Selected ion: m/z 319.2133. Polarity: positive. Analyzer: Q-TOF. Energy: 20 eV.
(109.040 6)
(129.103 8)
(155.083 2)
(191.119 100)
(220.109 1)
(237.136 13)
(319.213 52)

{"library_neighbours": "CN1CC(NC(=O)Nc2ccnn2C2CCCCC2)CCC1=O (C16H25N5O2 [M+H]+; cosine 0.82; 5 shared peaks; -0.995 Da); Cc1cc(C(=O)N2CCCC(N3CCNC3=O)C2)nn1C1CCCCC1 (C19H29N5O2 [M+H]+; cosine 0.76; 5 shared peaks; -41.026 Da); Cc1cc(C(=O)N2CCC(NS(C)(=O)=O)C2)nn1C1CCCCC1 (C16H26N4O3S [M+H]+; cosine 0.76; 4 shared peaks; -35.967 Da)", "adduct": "[M+H]+", "candidate_formulas": "C17H26N4O2 (+1.4 ppm), C14H30N4O2S (-9.2 ppm), C13H22N10 (+9.8 ppm); 15 CHNOPSFCl formulas within 10 ppm", "formula": "C17H26N4O2", "precursor_ion": "C17H27N4O2+", "groups": "amide; pyrrolidine; pyrazole", "smiles": "Cc1c(C(=O)N2CC(C)C(C(N)=O)C2)cnn1C1CCCCC1", "name": "(3S,4S)-1-(1-cyclohexyl-5-methyl-1H-pyrazole-4-carbonyl)-4-methylpyrrolidine-3-carboxamide"}
